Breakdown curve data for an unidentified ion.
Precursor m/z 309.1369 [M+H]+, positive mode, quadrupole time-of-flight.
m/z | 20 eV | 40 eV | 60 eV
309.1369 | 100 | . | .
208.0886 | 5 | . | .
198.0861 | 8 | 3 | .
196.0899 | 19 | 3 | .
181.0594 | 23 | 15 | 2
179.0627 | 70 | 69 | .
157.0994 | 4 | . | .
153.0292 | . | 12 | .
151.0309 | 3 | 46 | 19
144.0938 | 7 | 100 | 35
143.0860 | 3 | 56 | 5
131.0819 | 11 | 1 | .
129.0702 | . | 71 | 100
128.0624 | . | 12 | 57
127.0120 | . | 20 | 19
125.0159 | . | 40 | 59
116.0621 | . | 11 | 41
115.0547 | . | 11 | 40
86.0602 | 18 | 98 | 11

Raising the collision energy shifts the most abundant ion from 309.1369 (C16H22ClN2O2+) to 129.0702 (C10H9+).
Q: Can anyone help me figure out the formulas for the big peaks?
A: 196.0899 C11H15ClN+, 179.0627 C11H12Cl+, 151.0309 C9H8Cl+, 144.0938 C11H12+, 143.0860 C11H11+, 131.0819 C5H11N2O2+, 129.0702 C10H9+, 128.0624 C10H8+
Q: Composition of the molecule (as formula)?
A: C16H21ClN2O2
Q: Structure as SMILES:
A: CC1CC1C(NC(=O)C1CNCCO1)c1ccc(Cl)cc1
Q: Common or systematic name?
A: N-[(4-chlorophenyl)(2-methylcyclopropyl)methyl]morpholine-2-carboxamide
